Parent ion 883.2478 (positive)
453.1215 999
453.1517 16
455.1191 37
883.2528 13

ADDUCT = [2M+Na]+
FORMULA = C22H23ClN2O5
INSTRUMENT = Bruker timsTOF Pro 2
COLLISION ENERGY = stepped 20/40/60 eV
CCS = 285.1
